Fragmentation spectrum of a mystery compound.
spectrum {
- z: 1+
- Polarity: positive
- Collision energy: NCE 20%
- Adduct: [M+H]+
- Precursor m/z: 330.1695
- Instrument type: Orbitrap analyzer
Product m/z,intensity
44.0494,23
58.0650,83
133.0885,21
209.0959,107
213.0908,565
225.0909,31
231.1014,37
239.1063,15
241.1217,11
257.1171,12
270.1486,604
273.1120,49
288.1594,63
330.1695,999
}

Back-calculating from [M+H]+, 330.1695 - 1.0073 yields a neutral mass of 329.1622 Da.
Got 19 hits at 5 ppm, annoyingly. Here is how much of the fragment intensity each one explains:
C9H21F2N7O4 -0.3 ppm, 100%
C19H23NO4 -1.5 ppm, 100%
C10H25FN5O4P -1.8 ppm, 100%
Rather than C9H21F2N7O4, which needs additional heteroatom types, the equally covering C19H23NO4 is selected (-1.5 ppm, RDBE 9).
Taking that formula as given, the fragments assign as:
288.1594 C17H22NO3+, loss of ketene (C2H2O)
273.1120 C16H17O4+, loss of C3H7N
270.1486 C17H20NO2+, loss of acetic acid (C2H4O2)
231.1014 C14H15O3+, loss of C5H9NO
225.0909 C15H13O2+, loss of C4H11NO2
213.0908 C14H13O2+, loss of C5H11NO2
209.0959 C15H13O+, loss of C4H11NO3
58.0650 C3H8N+, loss of C16H16O4
Substructures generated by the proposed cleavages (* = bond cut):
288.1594 *OC1C=CC23CCN(C)Cc4ccc(OC)c(c42)OC3C1
270.1486 *C1C=CC23CCN(C)Cc4ccc(OC)c(c42)OC3C1
The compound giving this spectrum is O-Acetylgalanthamine, C19H23NO4, SMILES O1c2c(OC)ccc3c2C2(C=CC(OC(C)=O)CC12)CCN(C)C3.
NP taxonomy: Alkaloids / Tyrosine alkaloids
Name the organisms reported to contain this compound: Narcissus pseudonarcissus
